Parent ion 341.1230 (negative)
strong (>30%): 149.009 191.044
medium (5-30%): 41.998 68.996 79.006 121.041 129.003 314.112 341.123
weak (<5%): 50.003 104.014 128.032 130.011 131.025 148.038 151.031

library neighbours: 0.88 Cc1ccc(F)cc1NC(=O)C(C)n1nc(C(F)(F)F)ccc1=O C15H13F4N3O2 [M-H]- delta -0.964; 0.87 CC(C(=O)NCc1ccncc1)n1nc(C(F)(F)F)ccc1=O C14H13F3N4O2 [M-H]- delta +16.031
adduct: [M-H]-
neutral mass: 342.1304
formula: C15H17F3N4O2
precursor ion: C15H16F3N4O2-
fragments: 314.112 C14H15F3N3O2-, 191.044 C7H6F3N2O-, 79.006 C4HNO-, 68.996 CF3-, 41.998 CNO-
neutral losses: CHN (hydrogen cyanide) to 314.112
diagnostic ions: 41.998 = cyanate
name: N-(1-cyanocyclohexyl)-2-[6-oxo-3-(trifluoromethyl)-1,6-dihydropyridazin-1-yl]propanamide
smiles: CC(C(=O)NC1(C#N)CCCCC1)n1nc(C(F)(F)F)ccc1=O
instrument: Orbitrap ID-X, MSn scans merged into one pseudo-MS2
collision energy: stepped or merged NCE 15/20/40/60
